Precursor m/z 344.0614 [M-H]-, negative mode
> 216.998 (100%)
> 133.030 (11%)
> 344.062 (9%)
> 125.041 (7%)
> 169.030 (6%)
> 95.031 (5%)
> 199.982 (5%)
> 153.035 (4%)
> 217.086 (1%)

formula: C14H16FNO6S
smiles: COC(=O)c1c(F)cccc1S(=O)(=O)N1CCCC1(C)C(=O)O
instrument: Bruker timsTOF Pro 2
collision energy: 20 eV
ccs: 172.1
